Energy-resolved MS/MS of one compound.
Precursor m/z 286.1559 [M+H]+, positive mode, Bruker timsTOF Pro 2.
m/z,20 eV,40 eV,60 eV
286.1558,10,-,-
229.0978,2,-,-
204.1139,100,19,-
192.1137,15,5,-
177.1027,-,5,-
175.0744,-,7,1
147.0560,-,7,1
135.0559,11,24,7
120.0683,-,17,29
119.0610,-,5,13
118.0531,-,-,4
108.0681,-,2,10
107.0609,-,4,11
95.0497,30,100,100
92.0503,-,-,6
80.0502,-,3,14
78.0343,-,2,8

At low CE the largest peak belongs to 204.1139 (C11H14N3O+); by high CE, 95.0497 (C6H7O+) is largest.
MS2 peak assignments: 204.1139 C11H14N3O+; 192.1137 C10H14N3O+; 135.0559 C7H7N2O+; 120.0683 C7H8N2+; 119.0610 C7H7N2+; 108.0681 C6H8N2+; 107.0609 C6H7N2+; 95.0497 C6H7O+. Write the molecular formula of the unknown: C16H19N3O2. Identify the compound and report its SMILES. Cc1occc1CN(C)c1ccc(C(=O)NC2CC2)cn1.
